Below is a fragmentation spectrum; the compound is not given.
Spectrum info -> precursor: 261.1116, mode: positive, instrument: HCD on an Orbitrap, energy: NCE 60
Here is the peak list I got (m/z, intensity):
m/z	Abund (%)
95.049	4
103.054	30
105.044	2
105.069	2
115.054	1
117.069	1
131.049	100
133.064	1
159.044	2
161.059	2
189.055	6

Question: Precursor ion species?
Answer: [M+H]+
Question: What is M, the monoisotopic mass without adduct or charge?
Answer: 260.1049
Question: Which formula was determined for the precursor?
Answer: C15H17O4+
Question: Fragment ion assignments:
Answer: 189.055 C11H9O3+, 131.049 C9H7O+, 103.054 C8H7+
Question: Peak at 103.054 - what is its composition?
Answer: C8H7+
Question: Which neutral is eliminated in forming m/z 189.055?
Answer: C4H8O
Question: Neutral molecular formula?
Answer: C15H16O4
Question: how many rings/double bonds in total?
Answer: 8
Question: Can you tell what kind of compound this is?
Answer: Phenylpropanoids and polyketides > Coumarins and derivatives
Question: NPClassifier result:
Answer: Shikimates and Phenylpropanoids; Coumarins; Simple coumarins
Question: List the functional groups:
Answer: methoxy; benzene ring; epoxide
Question: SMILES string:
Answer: COc1ccc2ccc(=O)oc2c1CC1OC1(C)C
Question: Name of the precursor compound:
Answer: Meranzin
